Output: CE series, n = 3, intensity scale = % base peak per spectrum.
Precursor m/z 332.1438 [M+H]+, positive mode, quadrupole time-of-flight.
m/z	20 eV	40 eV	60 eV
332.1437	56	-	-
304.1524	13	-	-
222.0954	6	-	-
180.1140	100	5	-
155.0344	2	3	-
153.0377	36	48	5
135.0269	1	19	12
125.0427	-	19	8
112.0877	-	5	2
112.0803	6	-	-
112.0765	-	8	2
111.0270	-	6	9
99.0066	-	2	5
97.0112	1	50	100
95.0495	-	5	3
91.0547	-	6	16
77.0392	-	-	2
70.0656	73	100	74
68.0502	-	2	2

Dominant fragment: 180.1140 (C9H14N3O+) at low energy, 97.0112 (C5H5S+) at high energy.
1. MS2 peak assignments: 180.1140 C9H14N3O+, 153.0377 C8H9OS+, 135.0269 C8H7S+, 125.0427 C7H9S+, 97.0112 C5H5S+, 70.0656 C4H8N+
2. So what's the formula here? C17H21N3O2S
3. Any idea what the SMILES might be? O=C(CCCc1cccs1)N1CCCC1c1noc(C2CC2)n1
